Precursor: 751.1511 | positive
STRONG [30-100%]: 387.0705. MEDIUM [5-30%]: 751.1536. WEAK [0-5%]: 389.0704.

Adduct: [2M+Na]+
Formula: C16H14F2N4O2S
Rdbe: 11
Instrument: Bruker timsTOF Pro 2
Collision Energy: 20 eV
Ccs: 257.2
